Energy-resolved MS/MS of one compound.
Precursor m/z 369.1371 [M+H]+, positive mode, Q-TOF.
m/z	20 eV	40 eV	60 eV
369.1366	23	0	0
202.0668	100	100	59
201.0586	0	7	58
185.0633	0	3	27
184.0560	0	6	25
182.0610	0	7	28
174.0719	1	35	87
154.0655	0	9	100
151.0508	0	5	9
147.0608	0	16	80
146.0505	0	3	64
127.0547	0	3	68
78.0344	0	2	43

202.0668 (C12H9FNO+) rules the low-energy spectrum, and 154.0655 (C11H8N+) rules the high-energy one.
FRAGMENTS: 202.0668 C12H9FNO+; 184.0560 C12H7FN+; 174.0719 C11H9FN+; 154.0655 C11H8N+; 78.0344 C5H4N+
FORMULA: C19H17FN4O3
SMILES: Cc1n[nH]c(=O)c(C(=O)NCc2cccnc2Oc2cccc(F)c2)c1C
NAME: N-{[2-(3-fluorophenoxy)pyridin-3-yl]methyl}-5,6-dimethyl-3-oxo-2,3-dihydropyridazine-4-carboxamide
